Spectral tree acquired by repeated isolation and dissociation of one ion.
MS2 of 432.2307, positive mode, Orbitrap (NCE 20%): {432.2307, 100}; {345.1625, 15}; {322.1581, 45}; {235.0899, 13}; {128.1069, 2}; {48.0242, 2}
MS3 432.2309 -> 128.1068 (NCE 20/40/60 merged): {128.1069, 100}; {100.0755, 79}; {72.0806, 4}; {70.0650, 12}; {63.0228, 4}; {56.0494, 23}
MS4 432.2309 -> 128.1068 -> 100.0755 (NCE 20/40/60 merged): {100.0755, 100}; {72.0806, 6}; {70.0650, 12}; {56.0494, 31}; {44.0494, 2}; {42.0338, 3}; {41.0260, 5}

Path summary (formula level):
C23H34N3O3S+ -(C16H20N2O2S)-> C7H14NO+ -(C2H4)-> C5H10NO+
- How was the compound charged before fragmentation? [M+H]+
- Proposed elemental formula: C23H33N3O3S
- Top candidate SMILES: CCOc1cccc2sc(N(CCCN3CCOCC3)C(=O)C3CCCCC3)nc12
